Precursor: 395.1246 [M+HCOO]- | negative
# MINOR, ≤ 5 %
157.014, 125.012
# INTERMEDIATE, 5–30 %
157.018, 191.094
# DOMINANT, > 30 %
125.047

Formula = C15H19ClN6O2
Fragments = 191.094 C9H11N4O-, 157.018 C6H6ClN2O-, 125.047 C4H5N4O-
Groups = amide; piperidine; imidazole; aryl chloride
Smiles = n1(C2CCN(C(=O)c3cc(Cl)cn3C)CC2)cnc(C(N)=O)c1N
Instrument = Bruker timsTOF Pro 2
Collision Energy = 40 eV
Ccs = 195.6
